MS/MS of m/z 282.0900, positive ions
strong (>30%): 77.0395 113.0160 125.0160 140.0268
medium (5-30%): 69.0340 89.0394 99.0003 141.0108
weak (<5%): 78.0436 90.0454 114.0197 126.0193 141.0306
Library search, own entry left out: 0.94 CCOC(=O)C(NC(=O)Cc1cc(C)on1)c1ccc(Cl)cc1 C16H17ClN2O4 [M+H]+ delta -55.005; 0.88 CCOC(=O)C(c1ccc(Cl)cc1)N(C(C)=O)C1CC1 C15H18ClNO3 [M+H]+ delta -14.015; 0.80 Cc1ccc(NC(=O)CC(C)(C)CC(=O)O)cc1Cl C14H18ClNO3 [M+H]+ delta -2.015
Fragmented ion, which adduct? [M+H]+
Exact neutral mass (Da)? 281.0819
Best-fit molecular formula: C14H16ClNO3
Formula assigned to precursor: C14H17ClNO3+
Q: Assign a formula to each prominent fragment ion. 141.0108 C7H6ClO+; 140.0268 C7H7ClN+; 125.0160 C7H6Cl+; 113.0160 C6H6Cl+; 77.0395 C6H5+
What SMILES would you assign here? CCOC(=O)C(NC(=O)C1CC1)c1ccc(Cl)cc1
Which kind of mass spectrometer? Bruker timsTOF Pro 2
Energy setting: 60 eV
Collision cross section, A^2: 164.6
